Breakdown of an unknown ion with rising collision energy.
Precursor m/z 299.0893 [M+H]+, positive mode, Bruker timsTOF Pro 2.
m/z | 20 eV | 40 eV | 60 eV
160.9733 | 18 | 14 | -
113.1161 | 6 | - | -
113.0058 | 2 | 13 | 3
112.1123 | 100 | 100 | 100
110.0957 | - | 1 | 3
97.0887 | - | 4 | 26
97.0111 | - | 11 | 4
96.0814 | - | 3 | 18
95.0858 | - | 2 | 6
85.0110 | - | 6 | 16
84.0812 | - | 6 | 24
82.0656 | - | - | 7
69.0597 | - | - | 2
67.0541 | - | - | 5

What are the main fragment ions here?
160.9733 C5H5O2S2+; 112.1123 C7H14N+; 97.0887 C6H11N+; 97.0111 C5H5S+; 96.0814 C6H10N+; 85.0110 C4H5S+; 84.0812 C5H10N+
What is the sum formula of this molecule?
C13H18N2O2S2
Structure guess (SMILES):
Cc1csc(S(=O)(=O)N2CCCC(C)(C)C2C#N)c1
